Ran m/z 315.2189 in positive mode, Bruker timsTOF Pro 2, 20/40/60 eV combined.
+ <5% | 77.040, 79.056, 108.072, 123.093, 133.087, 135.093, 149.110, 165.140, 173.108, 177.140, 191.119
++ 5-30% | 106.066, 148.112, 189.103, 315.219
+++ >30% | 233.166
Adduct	[M+H]+
Formula	C18H26N4O
Fragments	233.166 C14H21N2O+; 191.119 C11H15N2O+; 189.103 C11H13N2O+; 165.140 C10H17N2+; 148.112 C10H14N+; 135.093 C8H11N2+; 123.093 C7H11N2+; 106.066 C7H8N+
Groups	amide, aniline nitrogen, benzene ring, imidazole
Smiles	C(C)(C)N(C)c1cccc(NC(=O)CCCn2ccnc2C)c1
